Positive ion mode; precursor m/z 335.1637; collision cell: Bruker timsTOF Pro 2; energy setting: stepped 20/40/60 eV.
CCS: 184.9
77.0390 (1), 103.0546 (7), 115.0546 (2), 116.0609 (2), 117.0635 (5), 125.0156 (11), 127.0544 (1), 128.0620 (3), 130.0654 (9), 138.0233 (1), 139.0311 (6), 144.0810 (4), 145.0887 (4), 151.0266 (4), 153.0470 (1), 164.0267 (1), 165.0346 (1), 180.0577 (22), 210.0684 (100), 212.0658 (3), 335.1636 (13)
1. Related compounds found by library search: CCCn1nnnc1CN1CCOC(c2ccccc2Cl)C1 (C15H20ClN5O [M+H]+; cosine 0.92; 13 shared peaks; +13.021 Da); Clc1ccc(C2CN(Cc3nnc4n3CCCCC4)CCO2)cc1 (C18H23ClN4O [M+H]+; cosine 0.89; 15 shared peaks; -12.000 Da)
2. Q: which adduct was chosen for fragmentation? [M+H]+
3. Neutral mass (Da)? 334.1560
4. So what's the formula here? C17H23ClN4O
5. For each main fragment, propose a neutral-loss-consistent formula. 210.0684 C11H13ClNO+; 180.0577 C10H11ClN+; 145.0887 C10H11N+; 144.0810 C10H10N+; 139.0311 C8H8Cl+; 130.0654 C9H8N+; 125.0156 C7H6Cl+; 103.0546 C8H7+
6. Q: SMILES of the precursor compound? CC(C)Cn1ncnc1CN1CCOC(c2cccc(Cl)c2)C1
